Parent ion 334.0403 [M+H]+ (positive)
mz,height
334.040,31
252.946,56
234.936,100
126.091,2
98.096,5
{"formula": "C11H16IN3O", "fragments": "234.936 C5H4IN2O+, 98.096 C6H12N+", "smiles": "CC1CCCN(C(=O)c2nn(C)cc2I)C1", "instrument": "Orbitrap ID-X", "collision_energy": "NCE 30%"}
